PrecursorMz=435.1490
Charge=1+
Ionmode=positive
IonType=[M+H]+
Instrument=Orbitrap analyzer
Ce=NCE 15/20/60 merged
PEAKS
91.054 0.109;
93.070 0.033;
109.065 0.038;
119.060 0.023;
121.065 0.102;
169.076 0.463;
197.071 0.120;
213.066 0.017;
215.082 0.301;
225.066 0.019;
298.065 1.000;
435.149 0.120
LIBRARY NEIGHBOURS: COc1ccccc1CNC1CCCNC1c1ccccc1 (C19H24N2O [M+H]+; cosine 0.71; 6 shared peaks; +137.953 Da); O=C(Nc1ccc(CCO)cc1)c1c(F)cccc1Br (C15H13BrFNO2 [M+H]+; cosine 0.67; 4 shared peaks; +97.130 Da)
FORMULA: C23H22N4O3S
PRECURSOR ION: C23H23N4O3S+
FRAGMENTS: 298.065 C15H12N3O2S+; 121.065 C8H9O+; 109.065 C7H9O+; 93.070 C7H9+; 91.054 C7H7+
RDBE: 15
SMILES: COc1ccccc1CNC(=O)CSc1nc2c(-c3ccccc3)c[nH]c2c(=O)n1C
